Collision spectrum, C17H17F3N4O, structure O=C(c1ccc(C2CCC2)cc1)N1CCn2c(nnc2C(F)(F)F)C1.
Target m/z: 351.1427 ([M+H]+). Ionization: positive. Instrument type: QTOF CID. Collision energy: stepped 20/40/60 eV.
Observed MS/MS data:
- dominant (> 30 %): 131.0503 [C9H7O+]	159.0815 [C11H11O+]	351.1434 [C17H18F3N4O+]
- intermediate (5–30 %): 77.0390 [C6H5+]	103.0547 [C8H7+]	323.1118 [C15H14F3N4O+]
CCS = 183.9
